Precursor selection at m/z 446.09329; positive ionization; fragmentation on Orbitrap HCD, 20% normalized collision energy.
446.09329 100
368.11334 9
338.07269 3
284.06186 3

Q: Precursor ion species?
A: [M+H]+
Q: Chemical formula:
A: C21H20ClN3O4S
Q: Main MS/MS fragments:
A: 284.06186 C12H15ClN3OS+
Q: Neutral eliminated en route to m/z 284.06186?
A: C9H6O3
Q: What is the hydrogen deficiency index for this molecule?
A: 13
Q: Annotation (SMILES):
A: COc1ccc(Cl)c2sc(N3CCN(C(=O)C4COc5ccccc5O4)CC3)nc12
